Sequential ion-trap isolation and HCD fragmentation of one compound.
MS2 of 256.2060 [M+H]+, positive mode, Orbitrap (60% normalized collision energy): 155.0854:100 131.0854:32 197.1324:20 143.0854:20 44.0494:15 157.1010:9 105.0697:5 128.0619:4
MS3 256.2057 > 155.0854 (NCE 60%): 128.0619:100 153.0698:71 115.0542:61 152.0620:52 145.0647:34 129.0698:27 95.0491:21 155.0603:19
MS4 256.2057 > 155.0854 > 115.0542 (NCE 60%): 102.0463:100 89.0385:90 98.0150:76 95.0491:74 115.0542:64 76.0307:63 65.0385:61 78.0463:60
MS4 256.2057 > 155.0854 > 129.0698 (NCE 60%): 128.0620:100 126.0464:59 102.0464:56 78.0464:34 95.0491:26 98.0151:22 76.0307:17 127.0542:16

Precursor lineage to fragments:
C18H26N+ -(C6H15N)-> C12H11+ -(C3H4)-> C9H7+
C18H26N+ -(C6H15N)-> C12H11+ -(C2H2)-> C10H9+
Q: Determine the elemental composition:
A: C18H25N
Q: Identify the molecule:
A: N,3-Dimethylmorphinan
Q: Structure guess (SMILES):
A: Cc1ccc2c(c1)C13CCCCC1C(C2)N(C)CC3
